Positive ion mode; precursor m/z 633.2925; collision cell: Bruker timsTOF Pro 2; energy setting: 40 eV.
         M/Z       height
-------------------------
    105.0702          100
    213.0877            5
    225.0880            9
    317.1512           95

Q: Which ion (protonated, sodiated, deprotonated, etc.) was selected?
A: [2M+H]+
Q: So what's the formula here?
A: C17H20N2O4
Q: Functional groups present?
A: carboxylic acid, amide, lactam, benzene ring
Q: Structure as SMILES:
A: Cc1ccc(CN2CC(C(=O)NC3(C(=O)O)CC3)CC2=O)cc1
